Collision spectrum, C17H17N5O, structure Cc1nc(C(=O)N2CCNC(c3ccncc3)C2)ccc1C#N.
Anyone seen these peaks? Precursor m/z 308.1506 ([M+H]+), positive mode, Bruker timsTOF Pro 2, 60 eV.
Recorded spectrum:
S, over 30%: [80.050 [C5H6N+] / 90.035 [C6H4N+] / 117.046 [C7H5N2+] / 144.057 [C8H6N3+]]
M, 5 to 30%: [83.061 [C4H7N2+] / 84.068 [C4H8N2+] / 94.066 [C6H8N+] / 104.050 [C7H6N+] / 106.066 [C7H8N+] / 120.082 [C8H10N+] / 121.077 [C7H9N2+] / 132.069 [C8H8N2+] / 135.056 [C7H7N2O+]]
W, up to 5%: [77.039 [C6H5+] / 78.035 [C5H4N+] / 92.050 [C6H6N+] / 93.058 [C6H7N+] / 107.061 [C6H7N2+] / 131.061 [C8H7N2+] / 133.078 [C8H9N2+]]
